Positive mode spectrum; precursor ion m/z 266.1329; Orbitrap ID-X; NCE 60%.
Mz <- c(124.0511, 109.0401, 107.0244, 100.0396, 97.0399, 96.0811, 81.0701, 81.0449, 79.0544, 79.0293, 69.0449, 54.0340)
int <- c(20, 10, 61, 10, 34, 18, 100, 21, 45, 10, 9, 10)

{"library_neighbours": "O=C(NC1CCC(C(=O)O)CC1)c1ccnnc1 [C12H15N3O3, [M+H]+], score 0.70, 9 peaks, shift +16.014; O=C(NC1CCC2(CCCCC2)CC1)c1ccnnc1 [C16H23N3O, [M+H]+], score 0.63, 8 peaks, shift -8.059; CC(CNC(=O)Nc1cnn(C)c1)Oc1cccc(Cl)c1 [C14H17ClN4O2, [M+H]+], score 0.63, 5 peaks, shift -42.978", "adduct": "[M+H]+", "formula": "C13H19N3OS", "groups": "amide; thioether; pyrimidine", "smiles": "CCSC1CCCC(NC(=O)c2cncnc2)C1"}
